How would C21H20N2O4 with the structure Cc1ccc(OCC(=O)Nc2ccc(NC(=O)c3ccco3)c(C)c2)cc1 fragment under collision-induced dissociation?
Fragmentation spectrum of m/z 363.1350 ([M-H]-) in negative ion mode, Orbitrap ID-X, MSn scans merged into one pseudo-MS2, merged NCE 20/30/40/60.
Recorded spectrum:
41.998 7 CNO-
44.998 12
67.019 7 C4H3O-
107.050 72 C7H7O-
148.041 4 C8H6NO2-
210.116 10 C14H14N2-
214.075 6 C12H10N2O2-
216.066 12
237.103 14 C15H13N2O-
255.077 9 C14H11N2O3-
290.106 4 C18H14N2O2-
295.108 16 C17H15N2O3-
305.129 100 C19H17N2O2-
363.134 89 C21H19N2O4-
